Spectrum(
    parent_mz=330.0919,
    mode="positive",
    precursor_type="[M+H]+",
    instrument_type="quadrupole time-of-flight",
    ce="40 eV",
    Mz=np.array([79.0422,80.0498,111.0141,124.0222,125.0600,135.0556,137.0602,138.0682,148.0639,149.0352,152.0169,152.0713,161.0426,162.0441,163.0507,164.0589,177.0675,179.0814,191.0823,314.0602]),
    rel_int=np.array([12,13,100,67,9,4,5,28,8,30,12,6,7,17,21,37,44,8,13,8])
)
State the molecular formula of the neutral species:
C16H15N3O3S
Structure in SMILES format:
COc1ccc(-c2noc(CSc3ccncc3)n2)cc1OC
Best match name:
4-({[3-(3,4-dimethoxyphenyl)-1,2,4-oxadiazol-5-yl]methyl}sulfanyl)pyridine
